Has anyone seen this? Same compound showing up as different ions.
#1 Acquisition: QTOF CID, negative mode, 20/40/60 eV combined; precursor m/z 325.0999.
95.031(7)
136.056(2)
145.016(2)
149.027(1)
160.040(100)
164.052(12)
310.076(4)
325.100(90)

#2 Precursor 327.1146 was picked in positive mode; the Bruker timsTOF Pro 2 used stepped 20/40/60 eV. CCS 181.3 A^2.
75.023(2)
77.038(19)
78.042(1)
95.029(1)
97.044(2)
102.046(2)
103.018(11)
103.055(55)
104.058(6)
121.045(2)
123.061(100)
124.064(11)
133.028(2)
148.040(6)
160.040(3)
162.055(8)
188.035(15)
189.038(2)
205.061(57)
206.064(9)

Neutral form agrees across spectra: 326.1072 from 325.0999 as [M-H]-; 326.1073 from 327.1146 as [M+H]+.
1. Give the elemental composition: C18H15FN2O3
2. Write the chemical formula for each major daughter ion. from the [M-H]- precursor, 310.076 C17H11FN2O3-; 164.052 C9H7FNO-; 160.040 C9H6NO2-; 95.031 C6H4F-
3. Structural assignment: CC(NC(=O)c1ccc2c(c1)C(=O)N(C)C2=O)c1cccc(F)c1
